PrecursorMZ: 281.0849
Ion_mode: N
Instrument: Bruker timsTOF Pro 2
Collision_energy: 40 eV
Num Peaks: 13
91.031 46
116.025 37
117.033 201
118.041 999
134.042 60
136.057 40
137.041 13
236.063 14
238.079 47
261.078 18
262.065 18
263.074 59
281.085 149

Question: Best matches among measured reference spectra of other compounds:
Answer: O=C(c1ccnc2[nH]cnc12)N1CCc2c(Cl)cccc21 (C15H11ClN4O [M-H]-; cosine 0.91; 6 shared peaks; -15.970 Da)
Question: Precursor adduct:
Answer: [M-H]-
Question: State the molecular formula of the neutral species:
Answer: C15H11FN4O
Question: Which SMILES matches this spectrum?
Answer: O=C(c1ccnc2nc[nH]c12)N1CCc2ccc(F)cc21
